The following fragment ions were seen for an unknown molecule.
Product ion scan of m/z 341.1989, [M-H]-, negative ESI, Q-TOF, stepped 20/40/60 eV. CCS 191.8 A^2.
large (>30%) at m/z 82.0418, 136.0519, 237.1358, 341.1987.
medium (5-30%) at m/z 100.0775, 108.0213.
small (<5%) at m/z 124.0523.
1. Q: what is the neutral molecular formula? C19H26N4O2
2. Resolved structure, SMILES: CC(C)(C)C(=O)NCCC(=O)Nc1ccnn1CCc1ccccc1
